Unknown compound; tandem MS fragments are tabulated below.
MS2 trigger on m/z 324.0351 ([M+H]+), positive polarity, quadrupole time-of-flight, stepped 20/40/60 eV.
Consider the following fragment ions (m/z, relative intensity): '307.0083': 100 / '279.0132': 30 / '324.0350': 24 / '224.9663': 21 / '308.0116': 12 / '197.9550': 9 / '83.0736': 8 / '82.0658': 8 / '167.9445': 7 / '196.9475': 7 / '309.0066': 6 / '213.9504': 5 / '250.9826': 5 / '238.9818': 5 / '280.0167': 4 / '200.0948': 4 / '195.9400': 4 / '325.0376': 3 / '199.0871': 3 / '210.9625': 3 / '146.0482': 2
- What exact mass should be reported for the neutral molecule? 323.0269
- Formula, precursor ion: C13H15BrN3O2+
- Product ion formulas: 307.0083 C13H12BrN2O2+; 279.0132 C12H12BrN2O+; 224.9663 C8H6BrN2O+; 197.9550 C7H5BrNO+; 196.9475 C7H4BrNO+; 167.9445 C6H3BrN+; 83.0736 C5H9N+; 82.0658 C5H8N+
- Write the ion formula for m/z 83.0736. C5H9N+
- Which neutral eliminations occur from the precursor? H3N (ammonia) to 307.0083; CH3NO (formamide (or NH3 + CO)) to 279.0132
- Formula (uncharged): C13H14BrN3O2
- Index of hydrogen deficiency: 8
- Which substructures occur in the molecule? amide; benzene ring; piperidine; aryl bromide
- Give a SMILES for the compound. NC(=O)C1CCCN(c2noc3ccc(Br)cc23)C1
